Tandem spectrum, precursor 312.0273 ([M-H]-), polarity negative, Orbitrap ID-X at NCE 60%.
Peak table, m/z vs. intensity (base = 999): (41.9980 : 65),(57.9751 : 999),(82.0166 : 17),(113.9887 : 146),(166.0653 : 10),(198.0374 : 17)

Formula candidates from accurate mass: C9H10F3N3O4S (+0.5 ppm), C15H11N3OS2 (+0.7 ppm), C14H13ClFNO2S (+2.0 ppm), C14H7N3O6 (+3.5 ppm), C12H4FN7O3 (-4.4 ppm); 37 CHNOPSFCl formulas within 5 ppm. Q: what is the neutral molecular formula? C15H11N3OS2. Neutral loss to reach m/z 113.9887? C12H8NS. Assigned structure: S=c1[nH]nc(CN2c3ccccc3Sc3ccccc32)o1. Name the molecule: 5-(10H-phenothiazin-10-ylmethyl)-1,3,4-oxadiazole-2(3H)-thione.
